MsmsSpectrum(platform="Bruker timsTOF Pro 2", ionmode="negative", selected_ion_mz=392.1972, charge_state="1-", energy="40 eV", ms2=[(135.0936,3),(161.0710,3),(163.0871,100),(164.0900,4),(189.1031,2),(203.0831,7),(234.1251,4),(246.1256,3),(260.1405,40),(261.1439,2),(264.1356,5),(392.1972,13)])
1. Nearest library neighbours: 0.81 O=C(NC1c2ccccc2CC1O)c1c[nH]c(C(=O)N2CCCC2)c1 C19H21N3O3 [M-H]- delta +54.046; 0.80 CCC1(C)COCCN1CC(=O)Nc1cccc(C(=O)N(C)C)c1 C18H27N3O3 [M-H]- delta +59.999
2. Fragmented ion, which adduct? [M-H]-
3. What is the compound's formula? C23H27N3O3
4. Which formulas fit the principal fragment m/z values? 264.1356 C13H18N3O3-, 260.1405 C14H18N3O2-, 234.1251 C12H16N3O2-, 203.0831 C11H11N2O2-, 163.0871 C9H11N2O-, 135.0936 C8H11N2-
5. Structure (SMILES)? CN(C)C(=O)c1cccc(NC(=O)CN2CCOC3(CCc4ccccc43)C2)c1
6. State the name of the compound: 3-(2-{2,3-dihydrospiro[indene-1,2'-morpholin]-4'-yl}acetamido)-N,N-dimethylbenzamide
